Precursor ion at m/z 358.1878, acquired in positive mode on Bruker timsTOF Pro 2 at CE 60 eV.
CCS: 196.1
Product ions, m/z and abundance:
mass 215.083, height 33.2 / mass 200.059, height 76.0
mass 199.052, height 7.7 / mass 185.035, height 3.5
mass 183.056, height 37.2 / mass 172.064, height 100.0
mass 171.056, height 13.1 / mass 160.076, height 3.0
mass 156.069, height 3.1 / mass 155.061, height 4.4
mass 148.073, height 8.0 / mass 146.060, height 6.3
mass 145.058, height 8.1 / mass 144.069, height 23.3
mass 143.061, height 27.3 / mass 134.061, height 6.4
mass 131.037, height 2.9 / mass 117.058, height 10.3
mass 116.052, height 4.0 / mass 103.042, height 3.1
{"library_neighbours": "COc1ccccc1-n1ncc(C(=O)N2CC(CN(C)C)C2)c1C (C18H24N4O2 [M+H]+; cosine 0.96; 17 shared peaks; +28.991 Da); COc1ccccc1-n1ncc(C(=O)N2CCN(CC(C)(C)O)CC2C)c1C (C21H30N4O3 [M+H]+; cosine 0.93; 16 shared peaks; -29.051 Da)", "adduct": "[M+H]+", "neutral_mass": "357.1801", "formula": "C18H23N5O3", "rdbe": "10", "smiles": "COc1ccccc1-n1ncc(C(=O)N2CCN(CC(N)=O)CC2)c1C", "name": "2-{4-[1-(2-methoxyphenyl)-5-methyl-1H-pyrazole-4-carbonyl]piperazin-1-yl}acetamide"}
